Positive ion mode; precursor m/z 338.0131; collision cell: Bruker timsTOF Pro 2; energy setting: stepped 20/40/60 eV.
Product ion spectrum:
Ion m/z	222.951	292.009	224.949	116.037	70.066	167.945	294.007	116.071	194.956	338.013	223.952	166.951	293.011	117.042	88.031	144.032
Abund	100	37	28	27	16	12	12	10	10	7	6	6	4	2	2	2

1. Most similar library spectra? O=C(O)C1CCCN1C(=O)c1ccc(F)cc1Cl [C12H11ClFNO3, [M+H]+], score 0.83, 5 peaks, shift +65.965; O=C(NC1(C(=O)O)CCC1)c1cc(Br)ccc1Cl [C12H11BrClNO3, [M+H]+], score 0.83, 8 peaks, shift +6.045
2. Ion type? [M+H]+
3. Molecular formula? C13H12BrN3O3
4. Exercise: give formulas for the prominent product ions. 292.009 C12H11BrN3O+; 222.951 C8H4BrN2O+; 194.956 C7H4BrN2+; 116.071 C5H10NO2+; 116.037 C7H4N2+; 70.066 C4H8N+
5. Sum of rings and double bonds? 9
6. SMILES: c1cc(Br)cc2c(C(=O)N3CCCC3C(=O)O)n[nH]c12
